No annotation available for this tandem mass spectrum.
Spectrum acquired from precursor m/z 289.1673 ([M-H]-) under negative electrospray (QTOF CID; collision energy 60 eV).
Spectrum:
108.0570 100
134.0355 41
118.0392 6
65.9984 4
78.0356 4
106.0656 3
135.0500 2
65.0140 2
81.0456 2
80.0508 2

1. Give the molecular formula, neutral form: C15H22N4O2
2. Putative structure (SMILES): CCOC1CC2(CCN(C(=O)Nc3ccnnc3C)C2)C1
